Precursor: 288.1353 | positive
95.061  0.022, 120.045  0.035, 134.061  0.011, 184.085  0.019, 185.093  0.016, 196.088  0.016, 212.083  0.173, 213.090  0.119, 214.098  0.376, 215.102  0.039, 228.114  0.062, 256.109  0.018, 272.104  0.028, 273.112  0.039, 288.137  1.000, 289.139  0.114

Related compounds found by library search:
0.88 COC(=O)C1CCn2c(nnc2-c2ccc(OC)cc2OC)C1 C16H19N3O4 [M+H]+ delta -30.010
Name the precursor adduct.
[M+H]+
Which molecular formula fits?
C15H17N3O3
Fragment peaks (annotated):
273.112 C14H15N3O3+; 228.114 C13H14N3O+; 214.098 C12H12N3O+; 212.083 C12H10N3O+
Translate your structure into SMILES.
COC(=O)C1CCn2c(nnc2-c2ccccc2OC)C1
MS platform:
Bruker timsTOF Pro 2
Energy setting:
20/40/60 eV combined
CCS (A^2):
164.6
